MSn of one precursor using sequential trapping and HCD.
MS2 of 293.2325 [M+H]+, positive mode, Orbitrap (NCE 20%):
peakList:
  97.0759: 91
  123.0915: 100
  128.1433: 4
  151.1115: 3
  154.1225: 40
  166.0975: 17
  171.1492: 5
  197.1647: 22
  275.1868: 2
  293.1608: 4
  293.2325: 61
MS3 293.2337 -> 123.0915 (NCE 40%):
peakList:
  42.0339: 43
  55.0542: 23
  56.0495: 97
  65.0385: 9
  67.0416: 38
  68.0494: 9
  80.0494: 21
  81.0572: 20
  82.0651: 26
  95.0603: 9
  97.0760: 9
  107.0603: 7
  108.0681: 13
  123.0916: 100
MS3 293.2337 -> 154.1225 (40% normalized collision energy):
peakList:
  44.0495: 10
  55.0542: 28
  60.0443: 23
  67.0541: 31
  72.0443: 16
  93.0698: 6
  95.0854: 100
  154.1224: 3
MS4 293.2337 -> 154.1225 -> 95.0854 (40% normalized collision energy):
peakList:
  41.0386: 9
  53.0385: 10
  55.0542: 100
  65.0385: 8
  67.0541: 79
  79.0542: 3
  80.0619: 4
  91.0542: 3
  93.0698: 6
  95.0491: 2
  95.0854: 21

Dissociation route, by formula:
C16H29N4O+ -(C9H18N2O)-> C7H11N2+
C16H29N4O+ -(C7H13N3)-> C9H16NO+ -(C2H5NO)-> C7H11+
Q: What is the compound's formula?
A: C16H28N4O
Q: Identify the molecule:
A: 1-(cyclohexylmethyl)-3-[1-(1,5-dimethyl-1H-pyrazol-4-yl)ethyl]-1-methylurea
Q: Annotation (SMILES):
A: C(C1CCCCC1)N(C)C(=O)NC(C)c1cnn(C)c1C
